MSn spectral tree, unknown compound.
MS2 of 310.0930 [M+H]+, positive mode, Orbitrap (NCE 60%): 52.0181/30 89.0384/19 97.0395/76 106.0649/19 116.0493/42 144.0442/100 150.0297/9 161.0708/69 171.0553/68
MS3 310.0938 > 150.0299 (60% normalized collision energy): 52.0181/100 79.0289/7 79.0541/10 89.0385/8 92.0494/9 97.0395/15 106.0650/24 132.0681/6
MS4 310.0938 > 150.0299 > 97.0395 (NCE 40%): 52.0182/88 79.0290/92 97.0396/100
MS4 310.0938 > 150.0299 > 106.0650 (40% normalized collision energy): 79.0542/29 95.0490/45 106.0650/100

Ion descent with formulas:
C15H12N5O3+ -(C9H8N2O)-> C6H4N3O2+
{"formula": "C15H11N5O3", "smiles": "NC(=O)c1nccnc1C(=O)Nc1cccc(-c2ncco2)c1"}
